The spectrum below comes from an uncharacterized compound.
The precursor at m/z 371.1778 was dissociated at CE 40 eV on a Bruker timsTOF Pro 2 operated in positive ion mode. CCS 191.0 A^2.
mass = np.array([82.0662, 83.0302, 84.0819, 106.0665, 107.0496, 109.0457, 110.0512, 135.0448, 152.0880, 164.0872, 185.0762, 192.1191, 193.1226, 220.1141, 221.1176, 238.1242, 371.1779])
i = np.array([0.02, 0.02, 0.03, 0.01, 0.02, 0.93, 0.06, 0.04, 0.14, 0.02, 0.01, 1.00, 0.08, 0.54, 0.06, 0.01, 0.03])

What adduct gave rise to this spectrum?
[M+H]+
What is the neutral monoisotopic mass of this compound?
370.1693
Determine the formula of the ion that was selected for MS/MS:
C21H24FN2O3+
Formula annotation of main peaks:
220.1141 C13H15FNO+, 192.1191 C12H15FN+, 152.0880 C9H11FN+, 109.0457 C7H6F+, 84.0819 C5H10N+
Composition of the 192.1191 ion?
C12H15FN+
m/z 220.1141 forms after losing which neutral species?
C8H9NO2
Peaks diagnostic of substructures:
109.0457 = fluorobenzyl; 84.0819 = tetrahydropyridinium (piperidine type)
Formula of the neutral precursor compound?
C21H23FN2O3
Hydrogen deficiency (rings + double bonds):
11
Which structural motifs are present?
carboxylic acid; amide; tertiary amine; benzene ring; piperidine; aryl fluoride
Connectivity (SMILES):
O=C(NC(C(=O)O)c1ccccc1)C1CCCN(Cc2cccc(F)c2)C1
